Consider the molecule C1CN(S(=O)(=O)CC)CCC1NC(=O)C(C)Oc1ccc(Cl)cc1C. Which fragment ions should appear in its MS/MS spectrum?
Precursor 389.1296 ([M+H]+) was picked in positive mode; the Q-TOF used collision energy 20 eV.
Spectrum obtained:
84.081=3(C5H10N+) 122.027=10(C3H8NO2S+) 137.108=7(C8H13N2+) 153.103=12(C8H13N2O+) 154.111=13(C8H14N2O+) 155.118=10(C8H15N2O+) 169.042=21(C9H10ClO+) 174.059=4(C7H12NO2S+) 176.075=52(C7H14NO2S+) 193.101=17 219.117=17 247.112=49(C10H19N2O3S+) 389.131=100(C17H26ClN2O4S+)
CCS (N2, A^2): 190.0
